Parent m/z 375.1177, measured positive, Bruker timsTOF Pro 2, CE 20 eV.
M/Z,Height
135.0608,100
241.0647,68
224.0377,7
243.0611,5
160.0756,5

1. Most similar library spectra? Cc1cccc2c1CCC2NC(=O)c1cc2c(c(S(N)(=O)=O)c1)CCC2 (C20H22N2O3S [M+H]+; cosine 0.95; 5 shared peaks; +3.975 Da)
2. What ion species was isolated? [M+H]+
3. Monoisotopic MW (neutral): 374.1100
4. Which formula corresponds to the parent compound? C19H19FN2O3S
5. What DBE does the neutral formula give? 11
6. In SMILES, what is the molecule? NS(=O)(=O)c1cc(C(=O)NC2CCc3cc(F)ccc32)cc2c1CCC2
